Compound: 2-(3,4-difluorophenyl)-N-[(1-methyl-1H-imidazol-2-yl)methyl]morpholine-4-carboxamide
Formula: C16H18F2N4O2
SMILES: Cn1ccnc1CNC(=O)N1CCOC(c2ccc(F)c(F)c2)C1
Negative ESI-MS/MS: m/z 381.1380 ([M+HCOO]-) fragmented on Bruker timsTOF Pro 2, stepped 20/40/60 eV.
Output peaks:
[113.0211,0.12]
[130.0660,0.11]
[158.0610,1.00]
[169.0834,0.07]
[179.0733,0.07]
[198.0737,0.87]
Collision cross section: 185.7
